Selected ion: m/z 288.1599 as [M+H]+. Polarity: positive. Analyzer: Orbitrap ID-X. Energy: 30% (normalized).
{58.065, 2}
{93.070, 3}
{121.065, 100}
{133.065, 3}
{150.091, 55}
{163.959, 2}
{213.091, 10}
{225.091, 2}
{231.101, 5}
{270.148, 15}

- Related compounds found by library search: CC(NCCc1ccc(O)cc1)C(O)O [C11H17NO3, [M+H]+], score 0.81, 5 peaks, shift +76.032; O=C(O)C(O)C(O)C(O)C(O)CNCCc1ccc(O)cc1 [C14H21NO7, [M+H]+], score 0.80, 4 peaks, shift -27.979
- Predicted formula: C17H21NO3
- Which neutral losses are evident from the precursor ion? H2O (water) to 270.148
- In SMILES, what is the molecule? c1cc(CCNC(C)C(O)c2ccc(O)cc2)ccc1O
- Give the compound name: ritodrine
